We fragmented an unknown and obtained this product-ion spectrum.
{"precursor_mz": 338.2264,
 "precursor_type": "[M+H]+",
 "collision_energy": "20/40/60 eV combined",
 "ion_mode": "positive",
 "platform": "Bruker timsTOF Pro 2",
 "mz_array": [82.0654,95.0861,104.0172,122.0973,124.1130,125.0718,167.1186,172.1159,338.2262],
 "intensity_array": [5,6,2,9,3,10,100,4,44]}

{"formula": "C18H31N3OS", "smiles": "O=C(NCC1CCN(C2CC2)C1)N1CCSC2(CCCCC2)C1"}
